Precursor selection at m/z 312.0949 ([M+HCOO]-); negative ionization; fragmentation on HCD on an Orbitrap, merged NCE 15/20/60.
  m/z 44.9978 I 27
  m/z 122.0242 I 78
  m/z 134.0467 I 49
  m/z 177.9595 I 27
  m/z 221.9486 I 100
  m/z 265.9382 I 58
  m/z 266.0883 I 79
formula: C10H13N5O4
neutral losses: CH2O2 (formic acid from the adduct) to 266.0883
diagnostic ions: 134.0467 = deprotonated adenine
rdbe: 7
class: Nucleosides, nucleotides, and analogues / Purine nucleosides
np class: Carbohydrates > Nucleosides
smiles: Nc1ncnc2c1ncn2C1OC(CO)C(O)C1O
